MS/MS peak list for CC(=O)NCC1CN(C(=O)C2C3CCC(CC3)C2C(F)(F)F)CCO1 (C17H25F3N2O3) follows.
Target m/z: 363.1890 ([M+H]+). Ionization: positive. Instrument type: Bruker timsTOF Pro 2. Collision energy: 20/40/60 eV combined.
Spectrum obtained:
strong (>30%): 135.043 159.114 177.089 363.190
medium (5-30%): 100.076 115.036 117.103 137.077 141.103 157.083 248.126 304.152 321.179
weak (<5%): 95.030 98.061 109.046 117.071 149.058 249.113
CCS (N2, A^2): 178.9
